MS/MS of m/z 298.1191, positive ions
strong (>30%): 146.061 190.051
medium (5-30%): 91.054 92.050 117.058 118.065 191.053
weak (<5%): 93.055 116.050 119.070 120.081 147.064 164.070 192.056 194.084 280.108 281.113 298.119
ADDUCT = [M+H]+
CANDIDATE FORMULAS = C16H15N3O3 (+1.6 ppm), C14H12FN7 (-6.7 ppm), C10H20ClN3O5 (+9.0 ppm); 33 CHNOPSFCl formulas within 10 ppm
FORMULA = C16H15N3O3
PRECURSOR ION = C16H16N3O3+
GROUPS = amide; carbamate; benzene ring; pyridine
SMILES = O1CCN(c2ccc(C(=O)NCc3cccnc3)cc2)C1=O
INSTRUMENT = Bruker timsTOF Pro 2
COLLISION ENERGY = 40 eV
CCS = 164.5
